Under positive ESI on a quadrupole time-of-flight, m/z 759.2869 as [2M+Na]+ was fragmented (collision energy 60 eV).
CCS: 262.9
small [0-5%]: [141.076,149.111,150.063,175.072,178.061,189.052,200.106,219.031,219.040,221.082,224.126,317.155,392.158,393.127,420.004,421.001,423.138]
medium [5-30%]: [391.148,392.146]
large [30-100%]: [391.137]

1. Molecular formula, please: C19H20N4O4
2. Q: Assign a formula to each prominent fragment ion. 178.061 C8H8N3O2+
3. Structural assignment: CCn1nnc2cc(C(=O)OCC(=O)Nc3cc(C)ccc3OC)ccc21
4. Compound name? [(2-methoxy-5-methylphenyl)carbamoyl]methyl 1-ethyl-1H-1,2,3-benzotriazole-5-carboxylate
